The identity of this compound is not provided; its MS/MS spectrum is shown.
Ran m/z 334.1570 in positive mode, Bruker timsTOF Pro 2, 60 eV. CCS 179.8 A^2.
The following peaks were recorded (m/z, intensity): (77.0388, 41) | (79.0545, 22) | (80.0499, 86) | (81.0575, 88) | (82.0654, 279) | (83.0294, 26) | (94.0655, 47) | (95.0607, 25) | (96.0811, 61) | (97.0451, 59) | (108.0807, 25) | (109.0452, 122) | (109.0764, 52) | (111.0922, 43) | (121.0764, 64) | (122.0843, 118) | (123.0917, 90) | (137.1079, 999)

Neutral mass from [M+H]+: 334.1570 - 1.0073 = 333.1497 Da.
10 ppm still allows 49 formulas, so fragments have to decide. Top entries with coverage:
C14H21F2N3O4 -0.9 ppm, 100%
C17H20FN3O3 +2.6 ppm, 100%
C15H22F3N3S +3.2 ppm, 100%
C15H17F2N7 -4.9 ppm, 100%
C10H17F2N9O2 +7.2 ppm, 100%
Peak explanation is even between C17H20FN3O3 and C15H17F2N7. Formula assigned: C17H20FN3O3 (+2.6 ppm, RDBE 9).
Peak-by-peak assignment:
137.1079 C8H13N2+, loss of C9H8FNO3
123.0917 C7H11N2+, loss of C10H10FNO3
122.0843 C7H10N2+, loss of C10H11FNO3
121.0764 C7H9N2+, loss of C10H12FNO3
109.0764 C6H9N2+, loss of C11H12FNO3
109.0452 C7H6F+, loss of C10H15N3O3; fluorobenzyl
97.0451 C6H6F+, loss of C11H15N3O3
94.0655 C6H8N+, loss of C11H13FN2O3
80.0499 C5H6N+, loss of C12H15FN2O3
Proposed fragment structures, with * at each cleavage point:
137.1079 *C(C)c1c(C)nn(C)c1C
109.0764 *c1c(C)nn(C)c1C
109.0452 *C(*)c1ccccc1F
97.0451 *c1ccccc1F
Spectrum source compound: Cc1nn(C)c(C)c1C(C)C(=O)NC(C(=O)O)c1ccccc1F, C17H20FN3O3.
